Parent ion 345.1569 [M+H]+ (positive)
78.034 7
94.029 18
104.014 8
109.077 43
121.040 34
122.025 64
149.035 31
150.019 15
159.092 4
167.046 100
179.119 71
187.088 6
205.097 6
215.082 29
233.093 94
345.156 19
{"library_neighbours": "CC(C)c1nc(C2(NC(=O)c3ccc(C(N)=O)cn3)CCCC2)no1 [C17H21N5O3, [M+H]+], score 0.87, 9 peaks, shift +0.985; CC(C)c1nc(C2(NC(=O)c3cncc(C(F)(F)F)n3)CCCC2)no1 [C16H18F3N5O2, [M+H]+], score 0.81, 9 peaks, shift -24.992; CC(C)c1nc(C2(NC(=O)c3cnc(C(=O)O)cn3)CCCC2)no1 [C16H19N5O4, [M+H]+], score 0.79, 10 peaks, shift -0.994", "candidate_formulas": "C17H20N4O4 (+3.4 ppm), C12H21ClN8O2 (+5.9 ppm), C19H27Cl2F (+6.5 ppm), C11H25FN4O5S (-9.7 ppm); 62 CHNOPSFCl formulas within 10 ppm", "formula": "C17H20N4O4", "fragments": "233.093 C12H13N2O3+; 179.119 C10H15N2O+; 167.046 C7H7N2O3+; 122.025 C6H4NO2+; 109.077 C6H9N2+", "smiles": "CC(C)c1nc(C2(NC(=O)c3cccc(C(=O)O)n3)CCCC2)no1", "instrument": "Bruker timsTOF Pro 2", "collision_energy": "stepped 20/40/60 eV"}
